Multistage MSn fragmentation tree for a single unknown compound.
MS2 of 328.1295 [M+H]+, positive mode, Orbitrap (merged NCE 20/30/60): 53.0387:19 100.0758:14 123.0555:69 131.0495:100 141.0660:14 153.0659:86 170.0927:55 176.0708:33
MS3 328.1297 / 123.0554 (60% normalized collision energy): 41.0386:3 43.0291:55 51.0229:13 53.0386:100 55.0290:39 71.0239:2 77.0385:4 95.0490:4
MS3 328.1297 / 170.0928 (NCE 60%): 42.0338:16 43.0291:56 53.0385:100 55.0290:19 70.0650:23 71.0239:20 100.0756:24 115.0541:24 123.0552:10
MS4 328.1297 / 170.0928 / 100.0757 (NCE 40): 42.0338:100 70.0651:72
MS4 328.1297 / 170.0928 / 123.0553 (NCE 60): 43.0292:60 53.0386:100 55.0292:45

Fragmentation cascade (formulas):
C17H18N3O4+, minus C11H11NO3 gives C6H7N2O+
C17H18N3O4+, minus C10H6O2 gives C7H12N3O2+, minus C2H2N2O gives C5H10NO+
C17H18N3O4+, minus C10H6O2 gives C7H12N3O2+, minus CH5NO gives C6H7N2O+
Formula: C17H17N3O4
Smiles: O=C(Cc1coc2ccccc12)NC1(c2ncon2)CCOCC1
Name: 2-(1-benzofuran-3-yl)-N-[4-(1,2,4-oxadiazol-3-yl)oxan-4-yl]acetamide
